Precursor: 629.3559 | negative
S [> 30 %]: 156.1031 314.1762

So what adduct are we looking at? [2M-H]-. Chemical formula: C19H25NO3. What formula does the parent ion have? C38H49N2O6-. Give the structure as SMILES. O=C(O)CCC1CCCN(C(=O)Cc2ccc3c(c2)CCC3)C1. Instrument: Bruker timsTOF Pro 2. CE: 20/40/60 eV combined. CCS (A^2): 250.4.
